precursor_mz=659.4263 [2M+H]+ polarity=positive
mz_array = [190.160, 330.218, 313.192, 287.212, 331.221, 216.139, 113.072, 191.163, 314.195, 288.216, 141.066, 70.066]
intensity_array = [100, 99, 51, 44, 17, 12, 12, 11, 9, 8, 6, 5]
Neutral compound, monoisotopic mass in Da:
329.2103
Molecular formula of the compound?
C19H27N3O2
What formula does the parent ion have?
C38H55N6O4+
Structurally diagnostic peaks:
70.066 = pyrrolinium (proline/pyrrolidine immonium)
Which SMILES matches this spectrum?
Cc1cc(C)cc(C2CCN(C(=O)C3CCCN3C(N)=O)CC2)c1
Instrument:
Bruker timsTOF Pro 2
Which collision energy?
stepped 20/40/60 eV
CCS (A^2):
257.7
